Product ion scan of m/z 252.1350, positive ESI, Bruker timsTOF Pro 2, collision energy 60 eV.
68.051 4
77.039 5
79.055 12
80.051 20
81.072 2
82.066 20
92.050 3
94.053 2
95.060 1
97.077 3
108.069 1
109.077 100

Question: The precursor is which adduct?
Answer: [M+H]+
Question: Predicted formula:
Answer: C12H17N3O3
Question: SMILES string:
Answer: Cc1cc(C)n(CC(=O)NC2(C(=O)O)CCC2)n1
